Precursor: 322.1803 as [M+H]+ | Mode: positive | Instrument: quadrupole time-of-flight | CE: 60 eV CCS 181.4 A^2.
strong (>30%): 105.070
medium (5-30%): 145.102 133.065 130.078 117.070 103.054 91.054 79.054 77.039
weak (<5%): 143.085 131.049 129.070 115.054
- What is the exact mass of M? 321.1729
- What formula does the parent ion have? C21H24NO2+
- Major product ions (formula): 105.070 C8H9+; 79.054 C6H7+; 77.039 C6H5+
- Propose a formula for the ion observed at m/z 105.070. C8H9+
- What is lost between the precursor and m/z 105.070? C13H15NO2
- Signature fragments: 91.054 = benzyl/tropylium; 77.039 = phenyl
- Write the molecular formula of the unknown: C21H23NO2
- Sum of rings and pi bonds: 11
- What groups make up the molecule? amide, benzene ring
- Annotation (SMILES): C1COc2ccccc2C1NC(=O)Cc1ccc2c(c1)CCCC2
